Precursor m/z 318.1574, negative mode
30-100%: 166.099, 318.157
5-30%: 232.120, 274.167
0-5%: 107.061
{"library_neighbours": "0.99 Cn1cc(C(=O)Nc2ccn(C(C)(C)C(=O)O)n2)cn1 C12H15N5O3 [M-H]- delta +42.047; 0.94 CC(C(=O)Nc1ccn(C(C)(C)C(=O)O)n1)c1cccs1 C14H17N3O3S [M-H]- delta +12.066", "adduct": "[M-H]-", "candidate_formulas": "C15H21N5O3 (+0.7 ppm), C11H25F3N3O2P (+3.2 ppm), C14H25NO7 (+4.9 ppm), C9H23F2N5O5 (-6.4 ppm); 20 CHNOPSFCl formulas within 10 ppm", "formula": "C15H21N5O3", "neutral_losses": "CO2 (carbon dioxide) to 274.167", "smiles": "CC(C)Cn1cc(C(=O)Nc2ccn(C(C)(C)C(=O)O)n2)cn1", "instrument": "Bruker timsTOF Pro 2", "collision_energy": "20 eV", "ccs": "173.7"}
